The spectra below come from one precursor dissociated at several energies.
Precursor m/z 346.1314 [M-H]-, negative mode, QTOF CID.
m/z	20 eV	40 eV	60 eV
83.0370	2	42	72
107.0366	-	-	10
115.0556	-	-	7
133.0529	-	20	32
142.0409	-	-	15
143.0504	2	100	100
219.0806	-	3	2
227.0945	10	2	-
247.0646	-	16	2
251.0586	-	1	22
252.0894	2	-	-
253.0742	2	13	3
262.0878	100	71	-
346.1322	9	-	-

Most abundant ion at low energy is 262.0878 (C17H12NO2-); at high energy it is 143.0504 (C10H7O-).
List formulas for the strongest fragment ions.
262.0878 C17H12NO2-; 253.0742 C13H9N4O2-; 251.0586 C13H7N4O2-; 143.0504 C10H7O-; 142.0409 C8H4N3-; 133.0529 C6H5N4-; 83.0370 C2H3N4-
Elemental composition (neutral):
C19H17N5O2
Report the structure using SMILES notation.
CC1=C(C(=O)Nc2ccccc2)C(c2cccc(O)c2)n2ncnc2N1
